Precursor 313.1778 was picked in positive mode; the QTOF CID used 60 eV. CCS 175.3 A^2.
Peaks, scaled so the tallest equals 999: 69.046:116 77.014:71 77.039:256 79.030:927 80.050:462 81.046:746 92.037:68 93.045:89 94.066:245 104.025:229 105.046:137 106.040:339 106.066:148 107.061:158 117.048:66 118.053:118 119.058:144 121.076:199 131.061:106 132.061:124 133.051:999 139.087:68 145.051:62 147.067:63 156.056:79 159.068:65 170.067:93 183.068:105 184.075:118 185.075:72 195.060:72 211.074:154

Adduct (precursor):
[M+H]+
Formula:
C16H20N6O
Substructure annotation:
alcohol; nitrile; pyrrolidine; pyrazole
Give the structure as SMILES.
CC(C)n1cc(C2CN(c3nccnc3C#N)CC2CO)cn1
